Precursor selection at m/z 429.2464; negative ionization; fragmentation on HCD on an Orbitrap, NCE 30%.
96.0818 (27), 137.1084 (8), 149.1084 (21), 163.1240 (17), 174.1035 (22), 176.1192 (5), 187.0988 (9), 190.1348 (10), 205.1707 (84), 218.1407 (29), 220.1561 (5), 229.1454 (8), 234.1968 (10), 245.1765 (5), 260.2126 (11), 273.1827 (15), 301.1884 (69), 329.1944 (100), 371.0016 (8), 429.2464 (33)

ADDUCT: [M-H]-
NEUTRAL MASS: 430.2553
FORMULA: C19H30N10O2
SMILES: CC(C)(C)n1cc(CN(Cc2cn(CC(=O)O)nn2)Cc2cn(C(C)(C)C)nn2)nn1
NAME: BTTAA
